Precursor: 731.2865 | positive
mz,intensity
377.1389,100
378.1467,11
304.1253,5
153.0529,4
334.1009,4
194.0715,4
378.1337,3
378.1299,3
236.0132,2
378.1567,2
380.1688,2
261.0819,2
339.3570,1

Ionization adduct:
[2M+Na]+
Formula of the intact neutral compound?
C19H19FN4O2
Structure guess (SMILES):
CCONC(=O)NCc1cn(-c2ccccc2)nc1-c1ccc(F)cc1
Instrument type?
Bruker timsTOF Pro 2
Collision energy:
60 eV
Collision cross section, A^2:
263.1
